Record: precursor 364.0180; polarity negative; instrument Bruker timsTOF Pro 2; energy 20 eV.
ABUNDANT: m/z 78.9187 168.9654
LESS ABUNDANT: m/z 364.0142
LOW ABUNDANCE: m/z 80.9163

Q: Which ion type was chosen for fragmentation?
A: [M-H]-
Q: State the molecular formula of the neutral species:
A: C16H16BrNO4
Q: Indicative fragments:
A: 78.9187 = bromide
Q: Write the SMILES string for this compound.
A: c1(C(=O)OC)cc(CNC(=O)Cc2ccc(Br)cc2)oc1C
Q: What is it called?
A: methyl 5-{[2-(4-bromophenyl)acetamido]methyl}-2-methylfuran-3-carboxylate
